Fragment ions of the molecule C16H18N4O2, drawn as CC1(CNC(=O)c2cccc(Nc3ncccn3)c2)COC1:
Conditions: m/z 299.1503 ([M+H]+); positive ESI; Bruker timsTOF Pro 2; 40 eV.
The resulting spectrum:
(143.061, 2%); (170.072, 100%) <C10H8N3+>; (172.087, 2%) <C10H10N3+>; (194.072, 9%); (195.080, 19%); (198.067, 77%) <C11H8N3O+>
